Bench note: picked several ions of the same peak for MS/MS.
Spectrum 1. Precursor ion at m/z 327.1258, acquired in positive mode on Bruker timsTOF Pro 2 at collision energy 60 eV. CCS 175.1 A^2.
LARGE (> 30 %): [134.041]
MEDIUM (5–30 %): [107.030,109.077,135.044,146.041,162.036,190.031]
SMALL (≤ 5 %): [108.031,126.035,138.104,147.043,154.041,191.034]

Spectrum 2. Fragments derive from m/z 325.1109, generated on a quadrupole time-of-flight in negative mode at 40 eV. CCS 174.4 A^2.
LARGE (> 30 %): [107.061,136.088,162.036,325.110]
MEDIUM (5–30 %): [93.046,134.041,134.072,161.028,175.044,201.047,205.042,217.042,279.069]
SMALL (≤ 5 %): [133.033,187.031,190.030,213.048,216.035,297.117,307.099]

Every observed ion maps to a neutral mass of 326.1185 from 327.1258 as [M+H]+, 326.1182 from 325.1109 as [M-H]-.
Which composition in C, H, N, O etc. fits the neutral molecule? C17H15FN4O2. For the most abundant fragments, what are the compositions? from the [M-H]- precursor, 205.042 C10H6FN2O2-, 162.036 C9H5FNO-, 136.088 C7H10N3-, 107.061 C6H7N2-, 93.046 C5H5N2-. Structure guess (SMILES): O=C(c1cc2cc(F)ccc2nc1O)N1CCC(c2ncc[nH]2)C1.
